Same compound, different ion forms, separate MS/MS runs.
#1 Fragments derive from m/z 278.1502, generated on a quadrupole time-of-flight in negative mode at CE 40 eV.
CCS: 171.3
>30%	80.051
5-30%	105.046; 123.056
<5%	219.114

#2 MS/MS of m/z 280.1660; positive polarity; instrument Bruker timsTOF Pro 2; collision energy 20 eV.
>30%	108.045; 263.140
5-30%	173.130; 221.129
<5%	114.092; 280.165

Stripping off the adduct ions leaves 279.1575 from 278.1502 as [M-H]-, 279.1587 from 280.1660 as [M+H]+.
Which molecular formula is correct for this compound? C14H21N3O3. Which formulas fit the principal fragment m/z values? from the [M-H]- precursor, 219.114 C12H15N2O2-, 123.056 C6H7N2O-, 105.046 C6H5N2-, 80.051 C5H6N-. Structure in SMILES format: Cc1[nH]ccc1C(=O)NC(CC(N)=O)C1CCOCC1. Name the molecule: 3-[(2-methyl-1H-pyrrol-3-yl)formamido]-3-(oxan-4-yl)propanamide.
